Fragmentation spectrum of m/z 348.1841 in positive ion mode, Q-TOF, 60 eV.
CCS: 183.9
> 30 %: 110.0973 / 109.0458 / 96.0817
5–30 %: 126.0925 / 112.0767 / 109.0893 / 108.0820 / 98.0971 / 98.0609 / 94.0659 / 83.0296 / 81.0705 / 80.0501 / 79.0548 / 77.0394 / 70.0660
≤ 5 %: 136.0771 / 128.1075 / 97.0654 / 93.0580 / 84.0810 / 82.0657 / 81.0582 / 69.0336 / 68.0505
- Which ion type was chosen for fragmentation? [M+H]+
- What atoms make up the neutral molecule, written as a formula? C17H22FN5O2
- What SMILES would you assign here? O=C(CN1CCCC(O)(Cn2ccnn2)C1)NCc1ccccc1F
